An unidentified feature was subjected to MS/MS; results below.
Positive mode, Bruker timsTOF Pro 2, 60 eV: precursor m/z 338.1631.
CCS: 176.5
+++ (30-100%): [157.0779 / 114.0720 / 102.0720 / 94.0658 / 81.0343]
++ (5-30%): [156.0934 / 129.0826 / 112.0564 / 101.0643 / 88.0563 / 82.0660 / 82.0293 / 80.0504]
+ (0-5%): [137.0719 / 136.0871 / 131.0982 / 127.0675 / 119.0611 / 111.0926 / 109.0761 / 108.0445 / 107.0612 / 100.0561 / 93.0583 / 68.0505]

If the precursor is [M+H]+, then M = 338.1631 - 1.0073 = 337.1558 Da.
Formula: C15H20FN5O3, +2.4 ppm, RDBE 8 (one of 38 candidates at 10 ppm).
Can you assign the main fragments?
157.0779 C7H10FN2O+, loss of C8H11N3O2
114.0720 C6H9FN+, loss of C9H12N4O3
102.0720 C5H9FN+, loss of C10H12N4O3
101.0643 C5H8FN+, loss of C10H13N4O3
82.0660 C5H8N+, loss of C10H13FN4O3
Possible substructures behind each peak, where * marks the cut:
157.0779 *CN1CC(F)CC1CNC(*)=O
114.0720 *CC1CC(F)CN1C*
Our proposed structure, Cc1nc(CN2CC(F)CC2CNC(=O)NCc2ccco2)no1, matches the formula C15H20FN5O3.
